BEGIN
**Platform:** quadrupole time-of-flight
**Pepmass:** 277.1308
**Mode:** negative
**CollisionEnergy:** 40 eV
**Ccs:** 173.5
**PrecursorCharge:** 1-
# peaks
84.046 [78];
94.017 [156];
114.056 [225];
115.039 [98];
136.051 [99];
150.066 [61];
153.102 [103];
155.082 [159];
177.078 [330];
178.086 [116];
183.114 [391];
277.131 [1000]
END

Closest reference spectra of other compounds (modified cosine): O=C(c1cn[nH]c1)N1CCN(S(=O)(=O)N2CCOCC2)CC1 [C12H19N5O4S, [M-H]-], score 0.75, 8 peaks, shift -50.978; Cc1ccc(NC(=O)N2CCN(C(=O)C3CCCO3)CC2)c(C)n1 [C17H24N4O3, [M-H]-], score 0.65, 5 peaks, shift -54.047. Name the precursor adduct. [M-H]-. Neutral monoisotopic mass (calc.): 278.1379. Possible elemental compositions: C13H18N4O3 (+0.7 ppm), C11H20F2N4S (+1.4 ppm), C8H19ClN8O (+3.7 ppm), C11H23N2O4P (-5.3 ppm); 13 CHNOPSFCl formulas within 10 ppm. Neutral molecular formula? C13H18N4O3. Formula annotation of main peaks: 183.114 C9H15N2O2-, 177.078 C8H9N4O-, 155.082 C7H11N2O2-, 114.056 C5H8NO2-, 94.017 C4H2N2O-. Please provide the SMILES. O=C(c1cn[nH]c1)N1CCN(C(=O)C2CCCO2)CC1.
